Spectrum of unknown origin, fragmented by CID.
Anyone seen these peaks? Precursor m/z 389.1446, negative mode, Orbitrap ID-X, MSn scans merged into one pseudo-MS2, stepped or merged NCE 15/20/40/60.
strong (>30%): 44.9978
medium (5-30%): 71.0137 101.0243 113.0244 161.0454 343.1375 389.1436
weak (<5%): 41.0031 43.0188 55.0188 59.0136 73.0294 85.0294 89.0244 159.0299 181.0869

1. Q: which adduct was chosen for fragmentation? [M+HCOO]-
2. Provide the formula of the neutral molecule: C16H24O8
3. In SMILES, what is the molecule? C1(O)C(OC(c2ccc(OC)cc2)C(C)O)OC(CO)C(O)C1O
